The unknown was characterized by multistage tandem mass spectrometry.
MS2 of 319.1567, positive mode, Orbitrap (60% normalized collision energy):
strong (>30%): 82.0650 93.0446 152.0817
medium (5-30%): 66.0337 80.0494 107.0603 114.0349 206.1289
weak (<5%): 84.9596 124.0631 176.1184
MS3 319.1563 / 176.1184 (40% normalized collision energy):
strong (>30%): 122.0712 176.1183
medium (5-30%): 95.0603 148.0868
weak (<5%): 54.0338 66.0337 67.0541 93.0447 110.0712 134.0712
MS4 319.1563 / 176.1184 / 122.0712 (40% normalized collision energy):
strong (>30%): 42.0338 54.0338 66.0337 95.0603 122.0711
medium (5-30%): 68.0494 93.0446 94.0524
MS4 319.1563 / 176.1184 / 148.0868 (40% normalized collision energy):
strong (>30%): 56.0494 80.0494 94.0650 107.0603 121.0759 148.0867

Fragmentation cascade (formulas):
C16H20FN4O2+, minus C6H6FNO2 gives C10H14N3+, minus C4H6 gives C6H8N3+
C16H20FN4O2+, minus C6H6FNO2 gives C10H14N3+, minus C2H4 gives C8H10N3+
{"adduct": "[M+H]+", "formula": "C16H19FN4O2", "smiles": "Cc1cc(N2CCC(Oc3ncccc3F)CC2)nc(CO)n1"}
